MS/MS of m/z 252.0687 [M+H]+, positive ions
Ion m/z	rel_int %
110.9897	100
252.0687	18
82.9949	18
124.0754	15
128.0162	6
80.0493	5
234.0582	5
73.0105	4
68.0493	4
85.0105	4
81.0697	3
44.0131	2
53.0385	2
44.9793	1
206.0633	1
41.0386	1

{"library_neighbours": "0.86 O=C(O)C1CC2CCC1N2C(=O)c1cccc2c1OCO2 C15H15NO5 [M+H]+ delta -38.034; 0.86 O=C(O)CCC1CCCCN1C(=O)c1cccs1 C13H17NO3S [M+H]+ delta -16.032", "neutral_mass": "251.0616", "formula": "C12H13NO3S", "fragments": "124.0754 C7H10NO+, 110.9897 C5H3OS+, 82.9949 C4H3S+", "smiles": "O=C(O)C1CC2CCC1N2C(=O)c1ccsc1", "instrument": "Orbitrap ID-X, MSn scans merged into one pseudo-MS2", "collision_energy": "stepped or merged NCE 20/30/40/60"}
